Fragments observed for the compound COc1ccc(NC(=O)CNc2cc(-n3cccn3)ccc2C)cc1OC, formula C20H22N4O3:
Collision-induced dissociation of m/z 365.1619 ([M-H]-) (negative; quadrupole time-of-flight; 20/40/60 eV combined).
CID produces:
minor, ≤ 5 %	292.109 / 212.083 [C12H10N3O-] / 152.071 [C8H10NO2-]
intermediate, 5–30 %	137.048 / 121.017 / 94.031
dominant, > 30 %	365.163 [C20H21N4O3-] / 350.139 [C19H18N4O3-] / 335.116 [C18H15N4O3-] / 164.036 [C8H6NO3-] / 149.012 / 122.025
Ion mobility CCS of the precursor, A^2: 200.5
